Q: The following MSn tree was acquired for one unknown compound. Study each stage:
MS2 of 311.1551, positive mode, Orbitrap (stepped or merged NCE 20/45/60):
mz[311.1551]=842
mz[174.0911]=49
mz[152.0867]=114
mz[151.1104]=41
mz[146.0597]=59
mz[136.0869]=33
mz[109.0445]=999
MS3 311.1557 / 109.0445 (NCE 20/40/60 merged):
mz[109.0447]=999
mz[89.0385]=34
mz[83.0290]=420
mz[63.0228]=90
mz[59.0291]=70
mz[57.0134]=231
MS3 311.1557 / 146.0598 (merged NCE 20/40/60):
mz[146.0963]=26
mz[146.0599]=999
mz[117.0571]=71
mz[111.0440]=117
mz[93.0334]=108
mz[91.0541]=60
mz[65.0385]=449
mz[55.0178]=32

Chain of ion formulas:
C19H20FN2O+, minus C12H14N2O gives C7H6F+
C19H20FN2O+, minus C10H12FN gives C9H8NO+
Q: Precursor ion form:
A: [M+H]+
Q: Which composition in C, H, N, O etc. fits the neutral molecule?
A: C19H19FN2O
Q: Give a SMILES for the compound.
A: Fc1ccccc1CN1CCCC(c2nc3ccccc3o2)C1
